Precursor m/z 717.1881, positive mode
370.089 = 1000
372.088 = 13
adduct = [2M+Na]+
formula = C18H18FNO3S
instrument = Bruker timsTOF Pro 2
collision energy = 40 eV
ccs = 259.2
